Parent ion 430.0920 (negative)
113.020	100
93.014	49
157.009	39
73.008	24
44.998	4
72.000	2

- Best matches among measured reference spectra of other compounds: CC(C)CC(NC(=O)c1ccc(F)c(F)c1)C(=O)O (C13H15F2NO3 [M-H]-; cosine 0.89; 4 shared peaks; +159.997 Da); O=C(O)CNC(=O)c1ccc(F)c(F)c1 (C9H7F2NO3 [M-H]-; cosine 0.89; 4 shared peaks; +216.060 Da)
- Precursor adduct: [M+HCOO]-
- Candidate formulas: C13H21FNO9P (0.0 ppm), C18H15F4NO4 (+0.2 ppm), C13H25Cl2N5S2 (+2.5 ppm), C17H13F2N7S (+4.4 ppm); 73 CHNOPSFCl formulas within 5 ppm
- State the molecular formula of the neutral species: C18H15F4NO4
- Precursor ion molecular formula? C19H16F4NO6-
- Fragmentation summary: 113.020 C6H3F2-, 93.014 C6H2F-, 73.008 C6H-
- Structure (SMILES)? O=C(NCCOCCOC(=O)c1ccc(F)c(F)c1)c1ccc(F)c(F)c1
- Which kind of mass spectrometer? Orbitrap ID-X, MSn scans merged into one pseudo-MS2
- CE: NCE 15/20/40/60 merged
